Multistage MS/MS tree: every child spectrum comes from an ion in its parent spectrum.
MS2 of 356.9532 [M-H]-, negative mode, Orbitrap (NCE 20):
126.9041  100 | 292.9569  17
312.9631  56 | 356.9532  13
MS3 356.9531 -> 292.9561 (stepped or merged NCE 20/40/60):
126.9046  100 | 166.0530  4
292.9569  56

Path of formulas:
C12H7FIN2O2- -(CHFO2)-> C11H6IN2-
{"formula": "C12H8FIN2O2", "smiles": "O=C(O)c1ccncc1Nc1ccc(I)cc1F"}
